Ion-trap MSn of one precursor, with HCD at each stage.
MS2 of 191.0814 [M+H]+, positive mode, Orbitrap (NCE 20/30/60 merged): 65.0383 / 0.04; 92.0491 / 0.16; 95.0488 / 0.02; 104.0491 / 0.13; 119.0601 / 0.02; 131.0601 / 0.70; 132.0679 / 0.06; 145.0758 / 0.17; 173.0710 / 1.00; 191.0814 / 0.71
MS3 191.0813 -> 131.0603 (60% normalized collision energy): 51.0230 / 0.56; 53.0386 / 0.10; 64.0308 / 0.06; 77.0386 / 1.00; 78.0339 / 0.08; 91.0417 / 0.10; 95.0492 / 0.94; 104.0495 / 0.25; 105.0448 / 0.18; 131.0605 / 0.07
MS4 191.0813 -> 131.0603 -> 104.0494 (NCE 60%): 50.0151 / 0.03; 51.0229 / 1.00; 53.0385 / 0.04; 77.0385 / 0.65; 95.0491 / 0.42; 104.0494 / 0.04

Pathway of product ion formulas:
C10H11N2O2+ -(C2H4O2)-> C8H7N2+ -(CHN)-> C7H6N+
Formula	C10H10N2O2
Class	Organoheterocyclic compounds / Benzimidazoles
Smiles	O=C(O)CCc1nc2ccccc2[nH]1
Name	Procodazole
